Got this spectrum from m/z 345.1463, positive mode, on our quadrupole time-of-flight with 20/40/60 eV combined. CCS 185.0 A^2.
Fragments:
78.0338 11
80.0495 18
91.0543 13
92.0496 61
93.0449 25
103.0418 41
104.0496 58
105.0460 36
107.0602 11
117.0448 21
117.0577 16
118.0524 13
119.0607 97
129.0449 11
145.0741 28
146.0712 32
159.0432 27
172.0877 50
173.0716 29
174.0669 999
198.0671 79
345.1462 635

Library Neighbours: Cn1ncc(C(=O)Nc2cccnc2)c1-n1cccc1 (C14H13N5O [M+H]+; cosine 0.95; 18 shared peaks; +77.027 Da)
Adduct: [M+H]+
Formula: C19H16N6O
Fragments: 198.0671 C11H8N3O+; 174.0669 C9H8N3O+; 172.0877 C10H10N3+; 146.0712 C8H8N3+
Smiles: Cn1ncc(C(=O)Nc2cnc(-c3ccccc3)nc2)c1-n1cccc1
Name: 1-methyl-N-(2-phenylpyrimidin-5-yl)-5-(1H-pyrrol-1-yl)-1H-pyrazole-4-carboxamide
